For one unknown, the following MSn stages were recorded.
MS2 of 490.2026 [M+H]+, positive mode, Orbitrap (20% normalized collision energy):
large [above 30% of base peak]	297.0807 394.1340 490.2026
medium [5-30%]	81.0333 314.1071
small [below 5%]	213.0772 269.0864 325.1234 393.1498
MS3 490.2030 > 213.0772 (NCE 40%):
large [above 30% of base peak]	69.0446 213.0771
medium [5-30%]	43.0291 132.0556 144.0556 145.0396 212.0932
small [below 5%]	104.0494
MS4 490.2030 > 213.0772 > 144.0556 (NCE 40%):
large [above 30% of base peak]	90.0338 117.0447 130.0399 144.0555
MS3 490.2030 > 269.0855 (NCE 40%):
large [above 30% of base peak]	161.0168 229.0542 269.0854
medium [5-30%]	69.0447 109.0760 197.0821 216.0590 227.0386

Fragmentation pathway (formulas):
C25H28N7O2S+ -(C11H15N3O2)-> C14H13N4S+
Give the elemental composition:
C25H27N7O2S
Inferred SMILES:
CCC(Sc1nc2ccccc2c2nc(CCn3nc(C)cc3C)nn12)C(=O)NCc1ccco1
